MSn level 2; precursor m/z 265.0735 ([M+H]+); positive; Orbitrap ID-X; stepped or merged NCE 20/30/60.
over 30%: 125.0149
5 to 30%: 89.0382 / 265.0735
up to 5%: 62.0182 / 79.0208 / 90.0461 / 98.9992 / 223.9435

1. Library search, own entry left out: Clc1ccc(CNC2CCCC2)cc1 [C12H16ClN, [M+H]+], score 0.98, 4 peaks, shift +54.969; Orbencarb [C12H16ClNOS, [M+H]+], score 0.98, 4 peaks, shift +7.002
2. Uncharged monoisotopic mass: 264.0666
3. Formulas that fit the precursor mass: C13H13ClN2O2 (-1.3 ppm), C10H16O6S (-2.0 ppm), C7H14F2O8 (+2.1 ppm), C11H17FO2S2 (+3.1 ppm); 18 CHNOPSFCl formulas within 5 ppm
4. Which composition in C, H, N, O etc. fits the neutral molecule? C13H13ClN2O2
5. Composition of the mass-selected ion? C13H14ClN2O2+
6. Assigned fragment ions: 125.0149 C7H6Cl+, 89.0382 C7H5+
7. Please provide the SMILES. Cc1nn(Cc2ccccc2Cl)c(C)c1C(=O)O
